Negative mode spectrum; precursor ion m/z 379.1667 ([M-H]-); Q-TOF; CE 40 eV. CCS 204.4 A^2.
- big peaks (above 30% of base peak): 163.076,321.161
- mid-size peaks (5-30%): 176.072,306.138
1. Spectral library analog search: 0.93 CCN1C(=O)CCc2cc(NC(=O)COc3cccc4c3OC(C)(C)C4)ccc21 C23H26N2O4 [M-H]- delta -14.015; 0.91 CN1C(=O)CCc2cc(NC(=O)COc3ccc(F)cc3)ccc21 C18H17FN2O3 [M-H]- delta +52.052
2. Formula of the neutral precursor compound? C22H24N2O4
3. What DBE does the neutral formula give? 12
4. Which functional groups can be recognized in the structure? amide; lactam; benzene ring
5. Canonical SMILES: CN1C(=O)CCc2cc(NC(=O)COc3cccc4c3OC(C)(C)C4)ccc21
